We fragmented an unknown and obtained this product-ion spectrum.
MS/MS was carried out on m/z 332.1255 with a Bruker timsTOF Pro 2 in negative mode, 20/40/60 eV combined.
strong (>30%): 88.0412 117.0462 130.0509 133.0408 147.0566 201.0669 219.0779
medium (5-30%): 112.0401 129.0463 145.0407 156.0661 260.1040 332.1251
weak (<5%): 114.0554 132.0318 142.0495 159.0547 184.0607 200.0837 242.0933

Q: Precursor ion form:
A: [M-H]-
Q: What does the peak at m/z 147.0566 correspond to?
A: C8H7N2O-
Q: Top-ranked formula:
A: C16H19N3O5
Q: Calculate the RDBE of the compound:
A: 9
Q: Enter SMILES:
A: CC(=O)NC(C)C(=O)OC(C)C(=O)N1CC(=O)Nc2ccccc21
